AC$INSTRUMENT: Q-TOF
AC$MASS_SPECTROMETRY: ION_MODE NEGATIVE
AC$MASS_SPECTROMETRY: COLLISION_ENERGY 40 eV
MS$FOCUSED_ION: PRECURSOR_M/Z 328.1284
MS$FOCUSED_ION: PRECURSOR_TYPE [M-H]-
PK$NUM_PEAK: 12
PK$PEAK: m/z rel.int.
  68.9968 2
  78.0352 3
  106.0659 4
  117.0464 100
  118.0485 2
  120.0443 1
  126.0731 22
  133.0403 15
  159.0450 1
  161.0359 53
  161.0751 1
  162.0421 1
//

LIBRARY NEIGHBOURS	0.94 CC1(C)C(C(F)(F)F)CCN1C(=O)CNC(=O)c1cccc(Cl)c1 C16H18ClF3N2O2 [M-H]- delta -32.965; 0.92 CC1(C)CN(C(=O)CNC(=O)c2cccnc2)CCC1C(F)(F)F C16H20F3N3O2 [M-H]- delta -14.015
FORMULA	C15H18F3N3O2
GROUPS	amide; pyridine; pyrrolidine; trifluoromethyl
SMILES	CC1(C)C(C(F)(F)F)CCN1C(=O)CNC(=O)c1cccnc1
